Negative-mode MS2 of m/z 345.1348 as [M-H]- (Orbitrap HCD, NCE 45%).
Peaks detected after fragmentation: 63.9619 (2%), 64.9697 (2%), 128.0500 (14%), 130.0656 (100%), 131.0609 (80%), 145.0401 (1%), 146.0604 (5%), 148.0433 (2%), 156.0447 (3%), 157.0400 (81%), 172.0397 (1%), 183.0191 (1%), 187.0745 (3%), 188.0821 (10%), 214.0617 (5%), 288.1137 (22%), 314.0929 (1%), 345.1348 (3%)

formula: C20H18N4O2
smiles: CNC(=O)c1cc2cc(NC(=O)Cc3c[nH]c4ccccc34)ccc2[nH]1
